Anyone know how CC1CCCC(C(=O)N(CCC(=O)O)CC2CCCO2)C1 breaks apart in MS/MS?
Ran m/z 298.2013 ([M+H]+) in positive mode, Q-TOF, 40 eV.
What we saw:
67.0539 ... 2
69.0700 ... 5
70.0651 ... 16
72.0441 ... 2
83.0498 ... 2
85.0649 ... 23
90.0547 ... 3
96.0806 ... 6
97.1011 ... 100
114.0915 ... 98
156.1022 ... 6
174.1128 ... 41
